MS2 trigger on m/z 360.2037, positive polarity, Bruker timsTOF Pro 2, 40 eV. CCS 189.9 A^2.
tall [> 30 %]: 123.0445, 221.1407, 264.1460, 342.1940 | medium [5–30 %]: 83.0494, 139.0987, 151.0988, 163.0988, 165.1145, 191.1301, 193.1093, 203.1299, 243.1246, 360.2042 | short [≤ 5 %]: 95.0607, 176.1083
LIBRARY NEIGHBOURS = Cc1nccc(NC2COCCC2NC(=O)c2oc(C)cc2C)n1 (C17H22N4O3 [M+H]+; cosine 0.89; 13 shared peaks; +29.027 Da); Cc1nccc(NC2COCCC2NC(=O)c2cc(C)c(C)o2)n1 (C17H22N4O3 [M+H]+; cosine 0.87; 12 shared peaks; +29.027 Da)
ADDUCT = [M+H]+
NEUTRAL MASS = 359.1957
FORMULA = C18H25N5O3
PRECURSOR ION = C18H26N5O3+
FRAGMENTS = 342.1940 C18H24N5O2+; 264.1460 C12H18N5O2+; 221.1407 C11H17N4O+; 191.1301 C10H15N4+; 123.0445 C7H7O2+
NEUTRAL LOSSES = H2O (water) to 342.1940
SMILES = Cc1cc(C)c(C(=O)NC2CCOCC2Nc2cc(N(C)C)ncn2)o1
NAME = N-[(3S,4S)-3-{[6-(dimethylamino)pyrimidin-4-yl]amino}oxan-4-yl]-3,5-dimethylfuran-2-carboxamide
